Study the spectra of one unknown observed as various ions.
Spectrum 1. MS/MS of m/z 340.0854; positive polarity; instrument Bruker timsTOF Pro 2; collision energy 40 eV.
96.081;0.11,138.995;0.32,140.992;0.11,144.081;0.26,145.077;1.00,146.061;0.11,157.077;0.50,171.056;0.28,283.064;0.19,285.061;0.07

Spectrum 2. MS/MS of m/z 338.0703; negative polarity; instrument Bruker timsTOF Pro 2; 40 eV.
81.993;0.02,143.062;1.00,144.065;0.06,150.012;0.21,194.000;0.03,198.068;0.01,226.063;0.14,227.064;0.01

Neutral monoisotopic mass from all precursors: 339.0781 from 340.0854 as [M+H]+, 339.0776 from 338.0703 as [M-H]-.
{"formula": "C18H14ClN3O2", "fragments": "from the [M-H]- precursor, 226.063 C12H8N3O2-, 150.012 C8H5ClN-, 143.062 C9H7N2-", "smiles": "O=C(CNC(=O)c1ccccc1Cl)Nc1ccc2ncccc2c1"}
